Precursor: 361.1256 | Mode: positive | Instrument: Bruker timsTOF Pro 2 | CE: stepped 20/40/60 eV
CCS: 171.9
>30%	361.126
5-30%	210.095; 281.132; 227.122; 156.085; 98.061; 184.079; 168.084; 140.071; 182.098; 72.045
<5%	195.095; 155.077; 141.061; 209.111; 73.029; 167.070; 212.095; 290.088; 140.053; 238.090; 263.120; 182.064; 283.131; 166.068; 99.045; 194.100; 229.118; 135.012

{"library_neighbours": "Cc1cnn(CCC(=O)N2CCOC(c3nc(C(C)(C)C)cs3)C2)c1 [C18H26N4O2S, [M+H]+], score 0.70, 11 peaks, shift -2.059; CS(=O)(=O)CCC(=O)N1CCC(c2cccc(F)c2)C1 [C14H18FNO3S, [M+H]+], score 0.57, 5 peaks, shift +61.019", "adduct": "[M+H]+", "candidate_formulas": "C15H24N2O4S2 (+1.6 ppm), C13H29O5PS2 (-3.0 ppm), C14H29ClO4S2 (-3.5 ppm), C16H23ClFN2O2P (+3.8 ppm), C13H21N4O6P (-4.3 ppm); 107 CHNOPSFCl formulas within 10 ppm", "formula": "C15H24N2O4S2", "fragments": "281.132 C14H21N2O2S+, 227.122 C11H19N2OS+, 210.095 C11H16NOS+", "smiles": "CC(C)(C)c1csc(C2CN(C(=O)CCS(C)(=O)=O)CCO2)n1"}
